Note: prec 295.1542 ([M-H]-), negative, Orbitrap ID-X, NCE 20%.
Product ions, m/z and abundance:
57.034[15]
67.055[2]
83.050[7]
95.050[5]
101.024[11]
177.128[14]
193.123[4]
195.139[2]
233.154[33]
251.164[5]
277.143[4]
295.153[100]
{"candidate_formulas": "C11H25ClN4O3 (-0.1 ppm), C10H25N4O4P (+0.5 ppm), C17H25FOS (+1.6 ppm), C9H21FN6O4 (+2.2 ppm), C16H24O5 (-3.0 ppm); 8 CHNOPSFCl formulas within 5 ppm", "formula": "C16H24O5", "class": "Lipids and lipid-like molecules > Fatty Acyls > Fatty acids and conjugates", "groups": "carboxylic acid, ketone, alcohol", "smiles": "CC(=O)CCCC=CC1CC(O)CC1C(O)C=CC(=O)O"}
